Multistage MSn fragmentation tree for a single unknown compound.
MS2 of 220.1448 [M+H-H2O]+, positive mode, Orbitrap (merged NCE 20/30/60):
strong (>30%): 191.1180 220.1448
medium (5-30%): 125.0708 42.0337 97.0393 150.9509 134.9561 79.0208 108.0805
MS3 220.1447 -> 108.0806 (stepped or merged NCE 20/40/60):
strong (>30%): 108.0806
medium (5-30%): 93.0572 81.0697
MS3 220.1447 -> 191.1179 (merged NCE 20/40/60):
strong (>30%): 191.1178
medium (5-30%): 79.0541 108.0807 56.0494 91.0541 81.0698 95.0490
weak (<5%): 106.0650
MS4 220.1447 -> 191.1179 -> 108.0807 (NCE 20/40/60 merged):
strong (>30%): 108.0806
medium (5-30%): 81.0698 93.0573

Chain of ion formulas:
C12H18N3O+ -(C5H8N2O)-> C7H10N+
C12H18N3O+ -(CH3N)-> C11H15N2O+ -(C4H5NO)-> C7H10N+
Question: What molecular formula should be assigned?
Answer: C12H19N3O2
Question: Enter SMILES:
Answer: CCn1cc2c(n1)C(O)CC1(CCNCC1)O2
